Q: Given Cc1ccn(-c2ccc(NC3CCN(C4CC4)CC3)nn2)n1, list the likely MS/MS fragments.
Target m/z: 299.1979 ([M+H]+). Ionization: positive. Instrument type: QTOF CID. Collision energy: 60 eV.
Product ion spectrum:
70.0651:80[C4H8N+] 77.0384:48[C6H5+] 79.0290:58[C4H3N2+] 79.0554:29[C6H7+] 80.0496:61[C5H6N+] 81.0452:27[C4H5N2+] 82.0646:52[C5H8N+] 84.0809:50[C5H10N+] 94.0655:46[C6H8N+] 96.0810:100[C6H10N+] 108.0552:28[C5H6N3+] 119.0611:28[C7H7N2+] 124.1127:90[C8H14N+] 132.0557:33[C7H6N3+] 132.0705:28 146.0719:62[C8H8N3+]
